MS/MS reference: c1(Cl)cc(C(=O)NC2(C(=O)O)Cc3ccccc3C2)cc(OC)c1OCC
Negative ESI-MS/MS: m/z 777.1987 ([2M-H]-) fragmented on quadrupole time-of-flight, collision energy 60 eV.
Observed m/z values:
strong (>30%): 344.1056 [C19H19ClNO3-] 388.0958 [C20H19ClNO5-] 228.0439 [C10H11ClNO3-] 264.1032 [C17H14NO2-]
medium (5-30%): 115.0547 [C9H7-] 280.0969 [C17H14NO3-] 159.0446 [C10H7O2-] 158.0607 [C10H8NO-] 157.0064 [C7H6ClO2-] 248.0678
